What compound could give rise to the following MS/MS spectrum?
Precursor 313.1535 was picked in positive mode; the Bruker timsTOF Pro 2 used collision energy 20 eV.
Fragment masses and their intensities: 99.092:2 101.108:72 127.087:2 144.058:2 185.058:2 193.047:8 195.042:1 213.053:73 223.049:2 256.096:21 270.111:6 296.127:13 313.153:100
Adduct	[M+H]+
Formula	C16H19F3N2O
Groups	amide; secondary amine; benzene ring; piperazine; trifluoromethyl
Smiles	CC1CNCCN1C(=O)C1CC1c1cccc(C(F)(F)F)c1
